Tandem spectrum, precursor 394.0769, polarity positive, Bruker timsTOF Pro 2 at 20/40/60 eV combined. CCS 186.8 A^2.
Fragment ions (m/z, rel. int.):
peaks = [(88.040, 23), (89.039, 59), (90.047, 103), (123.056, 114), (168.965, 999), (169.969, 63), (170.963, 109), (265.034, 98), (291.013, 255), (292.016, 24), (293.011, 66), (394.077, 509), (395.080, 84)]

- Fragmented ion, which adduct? [M+H]+
- Which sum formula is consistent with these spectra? C17H20BrN3O3
- Proposed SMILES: Cc1nn(Cc2cccc(Br)c2)c(C)c1C(=O)N(C)CCC(=O)O
- What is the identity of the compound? 3-(1-{1-[(3-bromophenyl)methyl]-3,5-dimethyl-1H-pyrazol-4-yl}-N-methylformamido)propanoic acid
